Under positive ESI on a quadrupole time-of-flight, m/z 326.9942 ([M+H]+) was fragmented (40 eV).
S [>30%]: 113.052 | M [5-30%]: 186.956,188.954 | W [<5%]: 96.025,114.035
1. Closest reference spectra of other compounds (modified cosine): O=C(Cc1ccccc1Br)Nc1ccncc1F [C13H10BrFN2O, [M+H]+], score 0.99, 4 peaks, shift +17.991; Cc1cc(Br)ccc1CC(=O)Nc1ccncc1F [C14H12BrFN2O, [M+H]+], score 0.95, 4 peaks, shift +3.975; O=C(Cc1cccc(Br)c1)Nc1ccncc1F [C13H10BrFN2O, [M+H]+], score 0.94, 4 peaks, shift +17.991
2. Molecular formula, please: C13H9BrF2N2O
3. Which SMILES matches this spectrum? O=C(Cc1cc(F)ccc1Br)Nc1ccncc1F
